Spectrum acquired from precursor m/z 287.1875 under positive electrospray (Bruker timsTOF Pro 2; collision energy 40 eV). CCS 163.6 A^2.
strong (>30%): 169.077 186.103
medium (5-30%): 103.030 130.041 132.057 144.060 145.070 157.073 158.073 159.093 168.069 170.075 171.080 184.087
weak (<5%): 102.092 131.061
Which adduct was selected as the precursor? [M+H]+
Provide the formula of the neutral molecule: C16H22N4O
Output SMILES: CC1CN(C2CCN(c3cnccc3C#N)CC2)CCO1
